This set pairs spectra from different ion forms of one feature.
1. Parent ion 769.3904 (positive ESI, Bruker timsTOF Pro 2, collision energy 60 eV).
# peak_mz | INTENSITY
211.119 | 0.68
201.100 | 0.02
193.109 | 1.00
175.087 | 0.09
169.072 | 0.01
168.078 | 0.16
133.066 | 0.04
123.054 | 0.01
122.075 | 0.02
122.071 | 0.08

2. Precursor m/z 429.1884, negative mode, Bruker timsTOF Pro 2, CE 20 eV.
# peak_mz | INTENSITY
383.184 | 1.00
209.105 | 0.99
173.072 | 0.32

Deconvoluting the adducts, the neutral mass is 384.1916 from 769.3904 as [2M+H]+; 384.1902 from 429.1884 as [M+HCOO]-.
What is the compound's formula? C19H24N6O3
Dominant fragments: from the [M+HCOO]- precursor, 383.184 C19H23N6O3-; 209.105 C9H13N4O2-; 173.072 C10H9N2O-
Output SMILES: Cc1ccc(-c2nnc(C(C)Nc3cnn(CC(=O)NCCO)c3)o2)cc1C
